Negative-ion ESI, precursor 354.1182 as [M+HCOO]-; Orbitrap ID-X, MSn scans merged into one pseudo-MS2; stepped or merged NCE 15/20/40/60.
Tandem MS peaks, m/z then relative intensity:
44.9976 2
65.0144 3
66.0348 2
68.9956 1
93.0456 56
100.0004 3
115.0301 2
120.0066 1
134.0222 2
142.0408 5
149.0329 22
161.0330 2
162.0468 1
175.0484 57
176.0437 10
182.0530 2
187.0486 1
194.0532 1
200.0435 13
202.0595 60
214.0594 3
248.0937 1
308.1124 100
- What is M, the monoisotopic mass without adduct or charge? 309.1201
- Precursor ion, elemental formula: C15H15F3N5O2-
- Main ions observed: 308.1124 C14H13F3N5-, 202.0595 C8H7F3N3-, 200.0435 C8H5F3N3-, 176.0437 C6H5F3N3-, 175.0484 C7H6F3N2-, 149.0329 C5H4F3N2-, 142.0408 C8H4N3-, 93.0456 C5H5N2-
- Can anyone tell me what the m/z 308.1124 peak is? C14H13F3N5-
- From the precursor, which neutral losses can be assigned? CH2O2 (formic acid from the adduct) to 308.1124
- What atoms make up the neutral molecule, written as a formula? C14H14F3N5
- Calc. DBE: 9
- Which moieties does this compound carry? pyridine, pyrimidine, trifluoromethyl
- Which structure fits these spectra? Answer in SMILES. Cc1nc(NC2CN(c3ccccn3)C2)cc(C(F)(F)F)n1
